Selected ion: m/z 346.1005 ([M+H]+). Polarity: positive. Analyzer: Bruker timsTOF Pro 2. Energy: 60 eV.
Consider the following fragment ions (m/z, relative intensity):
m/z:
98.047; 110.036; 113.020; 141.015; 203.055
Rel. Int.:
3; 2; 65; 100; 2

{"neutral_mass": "345.0925", "candidate_formulas": "C17H13F2N3O3 (+2.1 ppm), C12H14ClF2N7O (+4.6 ppm), C12H11F4N7O (-8.4 ppm); 84 CHNOPSFCl formulas within 10 ppm", "formula": "C17H13F2N3O3", "fragments": "141.015 C7H3F2O+, 113.020 C6H3F2+", "smiles": "Cc1noc(COc2ccc(NC(=O)c3cc(F)ccc3F)cc2)n1"}
